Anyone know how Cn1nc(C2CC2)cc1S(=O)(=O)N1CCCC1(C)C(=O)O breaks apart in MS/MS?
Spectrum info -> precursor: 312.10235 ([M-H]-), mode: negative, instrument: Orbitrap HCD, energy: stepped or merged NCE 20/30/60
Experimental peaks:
ms2 = [(54.03440,44,"C3H4N-"),(77.96498,3,"NO2S-"),(121.07665,35,"C7H9N2-"),(165.06638,3),(185.03873,100,"C7H9N2O2S-"),(200.04942,5,"C7H10N3O2S-"),(312.10251,15,"C13H18N3O4S-")]
